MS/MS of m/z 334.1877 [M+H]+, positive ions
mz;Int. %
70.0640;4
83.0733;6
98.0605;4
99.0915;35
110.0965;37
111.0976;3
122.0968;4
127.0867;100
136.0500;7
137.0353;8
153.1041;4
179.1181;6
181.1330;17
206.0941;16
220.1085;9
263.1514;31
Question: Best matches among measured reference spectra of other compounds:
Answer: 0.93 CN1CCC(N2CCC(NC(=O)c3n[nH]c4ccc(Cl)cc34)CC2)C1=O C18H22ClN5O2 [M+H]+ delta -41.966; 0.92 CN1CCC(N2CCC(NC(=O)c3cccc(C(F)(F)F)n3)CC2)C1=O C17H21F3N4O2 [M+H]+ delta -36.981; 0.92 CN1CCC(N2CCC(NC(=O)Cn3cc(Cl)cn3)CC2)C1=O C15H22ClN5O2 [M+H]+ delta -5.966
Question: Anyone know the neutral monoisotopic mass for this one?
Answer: 333.1801
Question: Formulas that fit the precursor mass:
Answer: C16H23N5O3 (+1.0 ppm), C11H26F3N5OS (-1.8 ppm), C13H24FN5O4 (-2.4 ppm), C14H28N3O4P (-4.0 ppm); 22 CHNOPSFCl formulas within 10 ppm
Question: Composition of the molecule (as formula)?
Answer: C16H23N5O3
Question: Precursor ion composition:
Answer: C16H24N5O3+
Question: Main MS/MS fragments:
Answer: 263.1514 C13H19N4O2+; 220.1085 C11H14N3O2+; 206.0941 C10H12N3O2+; 137.0353 C6H5N2O2+; 127.0867 C6H11N2O+; 110.0965 C7H12N+; 99.0915 C5H11N2+; 83.0733 C5H9N+
Question: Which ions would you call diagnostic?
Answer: 70.0640 = pyrrolinium (proline/pyrrolidine immonium)
Question: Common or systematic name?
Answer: 6-methoxy-N-[1-(1-methyl-2-oxopyrrolidin-3-yl)piperidin-4-yl]pyrazine-2-carboxamide
Question: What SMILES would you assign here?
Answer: COc1cncc(C(=O)NC2CCN(C3CCN(C)C3=O)CC2)n1
Question: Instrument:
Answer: Bruker timsTOF Pro 2
Question: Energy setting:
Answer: 40 eV
Question: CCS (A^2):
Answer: 182.3
